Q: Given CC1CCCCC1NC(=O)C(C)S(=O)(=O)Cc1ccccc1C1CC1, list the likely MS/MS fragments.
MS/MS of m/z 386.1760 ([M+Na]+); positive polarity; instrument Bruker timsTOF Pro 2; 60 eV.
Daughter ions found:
| Peak m/z | intensity | ion |
| :-: | :-: | :-: |
| 91.054 | 100 | C7H7+ |
| 103.055 | 3 | C8H7+ |
| 115.054 | 14 | C9H7+ |
| 116.062 | 21 | C9H8+ |
| 128.061 | 3 |  |
| 129.070 | 18 | C10H9+ |
| 131.086 | 21 | C10H11+ |
CCS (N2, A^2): 197.5
